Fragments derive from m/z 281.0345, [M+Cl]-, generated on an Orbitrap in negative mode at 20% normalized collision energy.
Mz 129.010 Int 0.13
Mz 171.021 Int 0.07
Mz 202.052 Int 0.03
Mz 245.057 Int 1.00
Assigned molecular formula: C9H11FN2O5
Label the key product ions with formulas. 245.057 C9H10FN2O5-, 202.052 C8H9FNO4-, 171.021 C9H3N2O2-, 129.010 C7HN2O-
Exam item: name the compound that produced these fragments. doxifluridine
Connectivity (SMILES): CC1OC(n2cc(F)c(=O)[nH]c2=O)C(O)C1O
